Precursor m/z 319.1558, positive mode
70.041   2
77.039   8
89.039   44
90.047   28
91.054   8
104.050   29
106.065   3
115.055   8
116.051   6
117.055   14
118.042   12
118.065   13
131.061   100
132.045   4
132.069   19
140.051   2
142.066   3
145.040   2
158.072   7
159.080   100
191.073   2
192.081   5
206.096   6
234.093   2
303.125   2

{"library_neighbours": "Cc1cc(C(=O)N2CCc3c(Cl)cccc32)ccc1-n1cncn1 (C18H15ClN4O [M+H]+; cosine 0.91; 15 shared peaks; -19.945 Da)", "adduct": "[M+H]+", "candidate_formulas": "C19H18N4O (+1.5 ppm), C12H24F2O7 (-1.5 ppm), C11H19F5N4O (+2.0 ppm), C11H25ClF2N4S (+9.0 ppm), C13H22F4O4 (+9.7 ppm); 39 CHNOPSFCl formulas within 10 ppm", "formula": "C19H18N4O", "diagnostic_ions": "91.054 = benzyl/tropylium, 77.039 = phenyl", "smiles": "Cc1cc(C(=O)N2CC(C)c3ccccc32)ccc1-n1cncn1", "instrument": "Bruker timsTOF Pro 2", "collision_energy": "60 eV", "ccs": "190.1"}
